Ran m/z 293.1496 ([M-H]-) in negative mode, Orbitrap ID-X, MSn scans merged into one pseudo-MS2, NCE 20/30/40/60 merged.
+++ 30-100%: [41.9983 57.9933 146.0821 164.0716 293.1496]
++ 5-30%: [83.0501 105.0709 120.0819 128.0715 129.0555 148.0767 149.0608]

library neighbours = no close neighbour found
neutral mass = 294.1580
formula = C15H22N2O4
fragments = 164.0716 C9H10NO2-, 149.0608 C9H9O2-, 148.0767 C9H10NO-, 146.0821 C6H12NO3-, 129.0555 C6H9O3-, 120.0819 C8H10N-, 57.9933 CNO2-, 41.9983 CNO-
class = Benzenoids > Benzene and substituted derivatives > Benzoic acids and derivatives
smiles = Cc1cc(C)cc(C(=O)NOCCCCCC(=O)NO)c1
